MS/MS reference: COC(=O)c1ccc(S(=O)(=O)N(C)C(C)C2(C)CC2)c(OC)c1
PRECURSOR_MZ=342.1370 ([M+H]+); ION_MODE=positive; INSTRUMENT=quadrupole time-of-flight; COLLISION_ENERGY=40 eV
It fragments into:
[229.0175,47] = C9H9O5S+ | [181.0504,79] | [149.0250,31] | [137.0607,44] = C8H9O2+ | [135.0449,100] = C8H7O2+ | [121.0295,26] = C7H5O2+ | [120.0216,14] = C7H4O2+ | [119.0132,19] = C7H3O2+ | [109.0656,26] = C7H9O+ | [105.0343,76] = C7H5O+ | [103.0181,23] = C7H3O+ | [98.0966,18] = C6H12N+ | [94.0419,13] | [91.0548,70] = C7H7+ | [83.0861,16] = C6H11+ | [77.0390,47] = C6H5+
